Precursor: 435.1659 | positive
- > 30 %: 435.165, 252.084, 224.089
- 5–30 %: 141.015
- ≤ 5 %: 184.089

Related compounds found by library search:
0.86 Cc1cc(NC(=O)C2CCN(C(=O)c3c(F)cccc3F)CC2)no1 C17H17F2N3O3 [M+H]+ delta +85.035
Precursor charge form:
[M+H]+
Candidate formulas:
C22H30Cl2F2O2 (-1.1 ppm), C16H25ClF2N8S (+1.6 ppm), C23H25ClF2N2O2 (+3.1 ppm), C17H32F2O6S2 (-5.1 ppm), C21H29F3O2S2 (+5.8 ppm); 205 CHNOPSFCl formulas within 10 ppm
What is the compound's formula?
C23H25ClF2N2O2
Identify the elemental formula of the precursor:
C23H26ClF2N2O2+
Determine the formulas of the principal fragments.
252.084 C13H12F2NO2+, 224.089 C12H12F2NO+, 141.015 C7H3F2O+
Best-matching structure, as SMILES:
C1CN(C(=O)c2ccc(F)cc2F)CCC1C(=O)Nc1c(CC)ccc(Cl)c1CC
Instrument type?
Bruker timsTOF Pro 2
Which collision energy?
20 eV
Collision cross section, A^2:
199.6
